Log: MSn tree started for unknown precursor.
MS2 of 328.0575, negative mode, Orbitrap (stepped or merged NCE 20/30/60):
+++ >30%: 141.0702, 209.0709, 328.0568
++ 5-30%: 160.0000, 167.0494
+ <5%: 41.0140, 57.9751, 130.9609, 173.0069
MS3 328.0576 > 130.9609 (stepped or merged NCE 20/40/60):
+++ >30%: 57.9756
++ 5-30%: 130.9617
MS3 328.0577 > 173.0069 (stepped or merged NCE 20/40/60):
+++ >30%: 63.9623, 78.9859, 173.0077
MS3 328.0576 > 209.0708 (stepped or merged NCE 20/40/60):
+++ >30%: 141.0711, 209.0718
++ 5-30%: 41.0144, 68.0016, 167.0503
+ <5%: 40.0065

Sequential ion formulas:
C16H14N3OS2- -(C14H13O)-> C2HN3S2-
adduct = [M-H]-
formula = C16H15N3OS2
smiles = CCSc1nnc(NC(=O)Cc2cccc3ccccc23)s1
